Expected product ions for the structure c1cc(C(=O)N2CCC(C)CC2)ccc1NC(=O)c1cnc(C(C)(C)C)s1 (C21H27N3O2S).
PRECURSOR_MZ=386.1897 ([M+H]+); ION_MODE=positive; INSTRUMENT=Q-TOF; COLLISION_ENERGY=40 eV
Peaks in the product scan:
83.0858 <60> C6H11+; 121.0288 <302>; 126.0918 <90> C7H12NO+; 140.0532 <96> C7H10NS+; 168.0485 <747> C8H10NOS+; 170.0448 <36>; 287.0857 <999> C15H15N2O2S+; 289.0841 <76>; 386.1908 <260> C21H28N3O2S+
